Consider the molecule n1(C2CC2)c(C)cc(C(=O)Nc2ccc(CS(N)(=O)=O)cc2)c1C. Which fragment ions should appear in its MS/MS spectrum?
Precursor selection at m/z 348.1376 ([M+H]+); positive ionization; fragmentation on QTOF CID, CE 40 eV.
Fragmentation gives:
94.0657:5 95.0735:7 108.0815:3 120.0447:3 121.0528:3 121.0891:5 134.0971:3 136.1128:44 162.0920:100 185.0388:3
Ion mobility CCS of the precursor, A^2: 189.4
